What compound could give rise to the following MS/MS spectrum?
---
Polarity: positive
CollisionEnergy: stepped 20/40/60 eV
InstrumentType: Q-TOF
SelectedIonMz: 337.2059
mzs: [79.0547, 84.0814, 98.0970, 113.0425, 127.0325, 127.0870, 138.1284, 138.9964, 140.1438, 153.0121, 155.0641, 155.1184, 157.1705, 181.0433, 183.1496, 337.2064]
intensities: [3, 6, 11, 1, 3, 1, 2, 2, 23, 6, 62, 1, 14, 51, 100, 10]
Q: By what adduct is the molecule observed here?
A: [M+H]+
Q: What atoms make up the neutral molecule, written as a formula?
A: C17H28N4OS
Q: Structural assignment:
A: C1CCCc2nc(NC(=O)NC3CCN(CCCC)CC3)sc21
